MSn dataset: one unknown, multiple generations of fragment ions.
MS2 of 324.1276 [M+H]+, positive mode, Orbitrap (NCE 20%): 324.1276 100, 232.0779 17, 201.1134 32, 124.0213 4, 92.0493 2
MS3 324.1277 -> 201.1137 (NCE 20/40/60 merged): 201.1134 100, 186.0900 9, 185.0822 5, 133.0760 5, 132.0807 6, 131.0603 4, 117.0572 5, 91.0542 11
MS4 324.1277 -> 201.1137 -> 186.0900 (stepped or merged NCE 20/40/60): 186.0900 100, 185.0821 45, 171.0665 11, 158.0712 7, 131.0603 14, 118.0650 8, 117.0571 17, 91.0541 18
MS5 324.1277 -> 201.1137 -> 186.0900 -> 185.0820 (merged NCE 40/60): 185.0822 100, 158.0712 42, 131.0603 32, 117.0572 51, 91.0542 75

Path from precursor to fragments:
C17H18N5S+ -(C6H5NS)-> C11H13N4+ -(CH3)-> C10H10N4+ -(H)-> C10H9N4+
{"formula": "C17H17N5S", "smiles": "Cc1ccc(N2CCn3c(SCc4ccccn4)nnc32)cc1"}
